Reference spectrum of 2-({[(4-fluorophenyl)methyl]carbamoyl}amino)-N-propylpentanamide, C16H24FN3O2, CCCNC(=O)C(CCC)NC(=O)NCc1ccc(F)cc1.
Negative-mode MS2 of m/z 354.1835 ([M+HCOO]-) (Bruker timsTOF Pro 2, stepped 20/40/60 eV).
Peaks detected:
mass/charge | int
----- | -----
308.179 | 0.370
183.115 | 0.082
157.135 | 1.000
140.108 | 0.037
CCS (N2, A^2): 187.2
